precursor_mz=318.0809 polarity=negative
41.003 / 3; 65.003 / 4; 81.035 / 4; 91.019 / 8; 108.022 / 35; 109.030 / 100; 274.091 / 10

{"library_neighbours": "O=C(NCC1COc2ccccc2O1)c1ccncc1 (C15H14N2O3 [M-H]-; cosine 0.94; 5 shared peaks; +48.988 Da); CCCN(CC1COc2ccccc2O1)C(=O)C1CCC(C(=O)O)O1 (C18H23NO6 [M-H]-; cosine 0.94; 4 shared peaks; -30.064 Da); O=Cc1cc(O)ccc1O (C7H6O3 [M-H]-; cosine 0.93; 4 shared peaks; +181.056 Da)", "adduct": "[M-H]-", "candidate_formulas": "C16H17NO4S (+1.1 ppm), C19H14ClN3 (+1.7 ppm), C11H24Cl2NO3P (+3.4 ppm); 28 CHNOPSFCl formulas within 5 ppm", "formula": "C16H17NO4S", "precursor_ion": "C16H16NO4S-", "smiles": "CN(CC1COc2ccccc2O1)C(C(=O)O)c1ccsc1", "instrument": "Orbitrap ID-X, MSn scans merged into one pseudo-MS2", "collision_energy": "merged NCE 15/20/40/60"}
